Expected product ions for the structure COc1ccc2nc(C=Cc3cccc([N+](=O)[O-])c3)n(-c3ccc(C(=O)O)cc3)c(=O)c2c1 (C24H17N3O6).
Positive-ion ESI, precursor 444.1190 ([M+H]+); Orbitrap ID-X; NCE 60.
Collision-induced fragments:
+++ (over 30%):
204.0810,205.0887,249.0776,263.0818,277.0979,295.0721,353.1290,354.1369
